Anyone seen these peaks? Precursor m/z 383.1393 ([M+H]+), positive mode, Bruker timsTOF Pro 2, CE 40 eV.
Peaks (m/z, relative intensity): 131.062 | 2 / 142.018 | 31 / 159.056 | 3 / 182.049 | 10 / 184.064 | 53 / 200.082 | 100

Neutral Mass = 382.1309
Precursor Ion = C19H20ClN6O+
Fragments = 200.082 C11H10N3O+, 184.064 C8H11ClN3+, 142.018 C5H5ClN3+
Formula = C19H19ClN6O
Rdbe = 13
Groups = amide; aniline nitrogen; benzene ring; pyrrolidine; pyrazole; pyrimidine; aryl chloride
Smiles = Cc1cc(NC(=O)c2nc(N3CCCC3)ncc2Cl)n(-c2ccccc2)n1
